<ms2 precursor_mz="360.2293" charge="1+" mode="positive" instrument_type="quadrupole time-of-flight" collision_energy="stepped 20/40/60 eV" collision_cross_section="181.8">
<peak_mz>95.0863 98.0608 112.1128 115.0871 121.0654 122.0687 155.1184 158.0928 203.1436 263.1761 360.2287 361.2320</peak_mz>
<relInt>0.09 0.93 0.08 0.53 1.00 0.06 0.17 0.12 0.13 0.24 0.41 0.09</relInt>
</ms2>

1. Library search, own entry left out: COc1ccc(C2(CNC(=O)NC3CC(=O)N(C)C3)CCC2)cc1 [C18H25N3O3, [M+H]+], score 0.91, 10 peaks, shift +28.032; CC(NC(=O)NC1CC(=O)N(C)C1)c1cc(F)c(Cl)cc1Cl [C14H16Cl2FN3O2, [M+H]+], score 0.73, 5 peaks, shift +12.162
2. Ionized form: [M+H]+
3. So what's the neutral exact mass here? 359.2209
4. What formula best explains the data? C20H29N3O3
5. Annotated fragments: 121.0654 C8H9O+; 115.0871 C5H11N2O+; 98.0608 C5H8NO+
6. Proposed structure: COc1ccc(C2(CNC(=O)NC3CC(=O)N(C)C3)CCCCC2)cc1
